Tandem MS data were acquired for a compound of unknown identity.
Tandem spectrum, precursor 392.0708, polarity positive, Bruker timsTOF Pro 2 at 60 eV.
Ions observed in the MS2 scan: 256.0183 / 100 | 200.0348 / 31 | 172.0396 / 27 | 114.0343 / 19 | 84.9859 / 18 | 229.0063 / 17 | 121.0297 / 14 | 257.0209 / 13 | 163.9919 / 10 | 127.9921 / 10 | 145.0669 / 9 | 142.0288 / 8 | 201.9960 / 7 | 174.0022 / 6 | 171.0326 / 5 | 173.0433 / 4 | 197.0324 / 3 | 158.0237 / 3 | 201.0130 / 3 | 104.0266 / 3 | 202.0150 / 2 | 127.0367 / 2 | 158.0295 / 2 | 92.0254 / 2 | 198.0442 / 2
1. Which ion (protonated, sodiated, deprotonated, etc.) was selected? [M+H]+
2. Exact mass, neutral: 391.0627
3. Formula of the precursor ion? C20H14N3O4S+
4. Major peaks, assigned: 256.0183 C12H6N3O2S+, 229.0063 C11H5N2O2S+, 200.0348 C11H6NO3+, 172.0396 C10H6NO2+, 142.0288 C9H4NO+, 127.9921 C3H2N3OS+, 114.0343 C8H4N+, 84.9859 C2HN2S+
5. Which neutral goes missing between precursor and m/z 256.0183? C8H8O2
6. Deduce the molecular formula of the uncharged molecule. C20H13N3O4S
7. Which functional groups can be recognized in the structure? lactam, methoxy, benzene ring
8. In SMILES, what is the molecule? COc1ccc(C2c3c(oc4ccccc4c3=O)C(=O)N2c2nncs2)cc1
